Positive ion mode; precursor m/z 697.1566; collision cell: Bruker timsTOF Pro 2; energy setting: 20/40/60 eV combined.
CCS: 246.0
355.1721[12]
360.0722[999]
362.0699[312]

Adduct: [2M+Na]+
Neutral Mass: 337.0829
Formula: C15H16ClN3O4
Precursor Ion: C30H32Cl2N6NaO8+
